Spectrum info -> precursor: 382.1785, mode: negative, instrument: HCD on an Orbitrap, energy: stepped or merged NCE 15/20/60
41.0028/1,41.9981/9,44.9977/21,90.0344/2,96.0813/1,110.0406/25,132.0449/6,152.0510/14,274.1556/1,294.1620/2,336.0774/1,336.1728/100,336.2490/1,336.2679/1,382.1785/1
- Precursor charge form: [M+HCOO]-
- Neutral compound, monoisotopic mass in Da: 337.1802
- Formula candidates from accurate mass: C17H24FN3O3 (+0.4 ppm), C11H25FN7O2P (+3.4 ppm), C12H28ClN7S (-3.7 ppm); 15 CHNOPSFCl formulas within 5 ppm
- Suggest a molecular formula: C17H24FN3O3
- Exercise: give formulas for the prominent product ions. 336.1728 C17H23FN3O3-, 110.0406 C6H5FN-, 41.9981 CNO-
- Which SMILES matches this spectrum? CCC(CO)N1CCN(C(=O)c2cc(NC(C)=O)ccc2F)CC1
